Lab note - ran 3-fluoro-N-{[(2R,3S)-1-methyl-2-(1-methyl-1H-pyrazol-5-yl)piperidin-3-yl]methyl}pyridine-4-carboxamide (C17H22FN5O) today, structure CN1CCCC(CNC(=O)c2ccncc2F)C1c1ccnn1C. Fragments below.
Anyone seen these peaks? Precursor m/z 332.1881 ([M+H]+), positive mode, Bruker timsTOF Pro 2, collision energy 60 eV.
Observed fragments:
mz,intensity
124.0200,100
96.0246,62
110.0968,48
95.0612,45
119.0622,16
76.0185,16
133.0769,14
161.1082,12
CCS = 179.7
